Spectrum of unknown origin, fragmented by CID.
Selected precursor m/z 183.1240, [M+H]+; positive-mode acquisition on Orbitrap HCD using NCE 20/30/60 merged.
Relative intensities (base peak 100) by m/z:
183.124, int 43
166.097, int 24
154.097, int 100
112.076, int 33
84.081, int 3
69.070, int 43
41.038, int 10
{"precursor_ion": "C8H15N4O+", "neutral_losses": "H3N (ammonia) to 166.097", "formula": "C8H14N4O", "rdbe": "4", "groups": "primary amine; aniline nitrogen; piperidine", "smiles": "NCc1nnc(N2CCCCC2)o1"}
